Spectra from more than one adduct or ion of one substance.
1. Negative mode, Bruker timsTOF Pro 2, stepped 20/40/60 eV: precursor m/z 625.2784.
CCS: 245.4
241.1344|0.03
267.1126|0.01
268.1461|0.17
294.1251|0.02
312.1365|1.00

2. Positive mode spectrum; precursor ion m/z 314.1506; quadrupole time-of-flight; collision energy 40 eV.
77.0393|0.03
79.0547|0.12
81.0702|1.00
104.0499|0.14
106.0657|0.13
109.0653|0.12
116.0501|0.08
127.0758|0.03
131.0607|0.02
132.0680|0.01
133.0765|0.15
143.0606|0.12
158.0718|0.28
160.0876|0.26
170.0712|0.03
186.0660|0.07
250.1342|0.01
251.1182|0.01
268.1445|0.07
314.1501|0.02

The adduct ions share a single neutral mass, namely 313.1428 from 625.2784 as [2M-H]-; 313.1433 from 314.1506 as [M+H]+.
Formula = C17H19N3O3
Fragments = from the [M+H]+ precursor, 160.0876 C9H10N3+; 158.0718 C9H8N3+; 106.0657 C7H8N+; 104.0499 C7H6N+; 81.0702 C6H9+
Smiles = O=C(O)C1CCCC(C(=O)Nc2cnn(-c3ccccc3)c2)C1
